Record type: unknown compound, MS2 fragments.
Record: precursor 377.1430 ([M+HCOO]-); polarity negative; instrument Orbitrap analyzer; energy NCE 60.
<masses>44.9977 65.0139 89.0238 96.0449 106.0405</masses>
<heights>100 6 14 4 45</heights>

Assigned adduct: [M+HCOO]-. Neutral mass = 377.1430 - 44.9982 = 332.1448 Da.
formula_candidates=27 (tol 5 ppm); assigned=C17H18F2N4O; error=-0.2 ppm; rdbe=10
Fragments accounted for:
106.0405 C5H4N3-, loss of C13H15F2NO3
96.0449 C5H6NO-, loss of C13H13F2N3O2
65.0139 C3HN2-, loss of C15H18F2N2O3
The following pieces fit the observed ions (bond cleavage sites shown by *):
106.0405 *C1NCc2[nH]ncc21
65.0139 *c1cn[nH]c1*
The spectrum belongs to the C17H18F2N4O compound C1CC(c2cccc(F)c2F)CCN1C(=O)C1NCc2[nH]ncc21.
